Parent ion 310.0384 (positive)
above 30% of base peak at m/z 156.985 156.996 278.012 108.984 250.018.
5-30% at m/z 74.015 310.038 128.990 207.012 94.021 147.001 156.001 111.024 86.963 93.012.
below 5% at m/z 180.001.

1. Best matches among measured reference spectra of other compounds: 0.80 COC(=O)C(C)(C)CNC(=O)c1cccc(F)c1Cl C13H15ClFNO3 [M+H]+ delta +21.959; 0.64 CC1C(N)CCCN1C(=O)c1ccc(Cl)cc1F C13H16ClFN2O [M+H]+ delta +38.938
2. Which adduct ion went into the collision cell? [M+H]+
3. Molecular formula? C13H9ClFN3O3
4. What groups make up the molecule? ester, amide, methoxy, benzene ring, aryl fluoride, aryl chloride
5. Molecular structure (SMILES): O(C)C(=O)c1nccnc1NC(=O)c1cc(Cl)ccc1F
6. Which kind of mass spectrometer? Orbitrap ID-X, MSn scans merged into one pseudo-MS2
7. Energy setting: NCE 15/20/40/60 merged
